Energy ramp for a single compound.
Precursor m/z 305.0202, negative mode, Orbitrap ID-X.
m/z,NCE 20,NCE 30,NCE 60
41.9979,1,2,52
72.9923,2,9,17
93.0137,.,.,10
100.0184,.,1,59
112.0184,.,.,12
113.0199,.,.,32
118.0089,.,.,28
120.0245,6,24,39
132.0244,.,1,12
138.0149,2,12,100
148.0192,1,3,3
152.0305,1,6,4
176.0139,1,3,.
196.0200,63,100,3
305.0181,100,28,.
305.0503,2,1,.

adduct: [M-H]-
fragments: 138.0149 C7H2F2N-, 120.0245 C7H3FN-, 118.0089 C7HFN-, 93.0137 C6H2F-, 41.9979 CNO-
formula: C14H8F2N2O2S
smiles: O=C(Nc1cc(-c2ccsc2)no1)c1ccc(F)c(F)c1
